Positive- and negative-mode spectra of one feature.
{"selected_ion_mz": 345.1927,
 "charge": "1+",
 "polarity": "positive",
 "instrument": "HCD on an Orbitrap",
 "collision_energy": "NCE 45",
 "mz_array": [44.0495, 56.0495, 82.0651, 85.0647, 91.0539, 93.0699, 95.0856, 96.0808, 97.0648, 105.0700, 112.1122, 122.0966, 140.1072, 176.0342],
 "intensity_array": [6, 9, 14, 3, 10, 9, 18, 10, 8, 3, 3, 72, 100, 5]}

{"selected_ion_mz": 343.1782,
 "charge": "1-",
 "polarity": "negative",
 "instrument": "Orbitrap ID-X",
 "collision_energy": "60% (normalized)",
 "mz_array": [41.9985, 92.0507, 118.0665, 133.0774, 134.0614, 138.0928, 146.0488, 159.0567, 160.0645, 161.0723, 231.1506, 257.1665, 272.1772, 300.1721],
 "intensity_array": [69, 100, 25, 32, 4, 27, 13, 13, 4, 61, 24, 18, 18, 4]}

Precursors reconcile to 344.1854 from 345.1927 as [M+H]+, 344.1855 from 343.1782 as [M-H]-.
1. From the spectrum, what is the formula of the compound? C18H24N4O3
2. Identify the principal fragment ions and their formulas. from the [M-H]- precursor, 161.0723 C9H9N2O-, 138.0928 C8H12NO-, 133.0774 C8H9N2-, 92.0507 C6H6N-, 41.9985 CNO-
3. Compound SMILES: CC1(c2cccc(NC(=O)CCC3CCNCC3)c2)NC(=O)NC1=O
